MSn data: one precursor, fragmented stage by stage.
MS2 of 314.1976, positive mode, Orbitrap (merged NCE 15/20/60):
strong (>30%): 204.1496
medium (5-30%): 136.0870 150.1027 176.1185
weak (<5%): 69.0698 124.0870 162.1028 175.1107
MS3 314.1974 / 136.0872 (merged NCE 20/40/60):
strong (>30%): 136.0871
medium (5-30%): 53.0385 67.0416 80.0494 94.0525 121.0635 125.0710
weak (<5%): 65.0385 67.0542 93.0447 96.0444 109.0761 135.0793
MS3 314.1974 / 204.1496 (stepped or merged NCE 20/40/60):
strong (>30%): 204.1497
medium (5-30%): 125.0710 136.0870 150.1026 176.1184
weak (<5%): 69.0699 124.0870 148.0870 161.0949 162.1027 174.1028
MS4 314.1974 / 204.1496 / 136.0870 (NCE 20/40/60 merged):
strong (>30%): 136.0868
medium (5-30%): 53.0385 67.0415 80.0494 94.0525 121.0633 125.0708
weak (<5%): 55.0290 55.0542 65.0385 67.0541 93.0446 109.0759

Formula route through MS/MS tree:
C17H24N5O+, minus C10H14N2O gives C7H10N3+
C17H24N5O+, minus C5H6N2O gives C12H18N3+, minus C5H8 gives C7H10N3+
Question: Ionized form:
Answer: [M+H]+
Question: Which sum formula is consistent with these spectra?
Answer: C17H23N5O
Question: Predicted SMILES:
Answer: c1nc(N2CCC(COc3ccc(C)nn3)CC2)ncc1CC
